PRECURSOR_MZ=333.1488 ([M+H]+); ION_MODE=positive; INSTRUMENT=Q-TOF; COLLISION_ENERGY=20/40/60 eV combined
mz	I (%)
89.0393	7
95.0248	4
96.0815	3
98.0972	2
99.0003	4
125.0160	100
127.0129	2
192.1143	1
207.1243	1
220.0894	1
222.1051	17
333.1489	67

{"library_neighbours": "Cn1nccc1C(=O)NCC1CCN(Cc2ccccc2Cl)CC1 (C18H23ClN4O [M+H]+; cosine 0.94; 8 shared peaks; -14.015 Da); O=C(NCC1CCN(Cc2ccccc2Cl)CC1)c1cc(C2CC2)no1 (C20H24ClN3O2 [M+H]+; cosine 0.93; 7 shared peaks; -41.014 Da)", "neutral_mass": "332.1404", "formula": "C17H21ClN4O", "fragments": "222.1051 C13H17ClN+, 125.0160 C7H6Cl+, 96.0815 C6H10N+, 95.0248 C4H3N2O+, 89.0393 C7H5+", "diagnostic_ions": "125.0160 = chlorobenzyl", "rdbe": "9", "smiles": "[nH]1ccc(C(=O)NCC2CCN(Cc3ccccc3Cl)CC2)n1"}
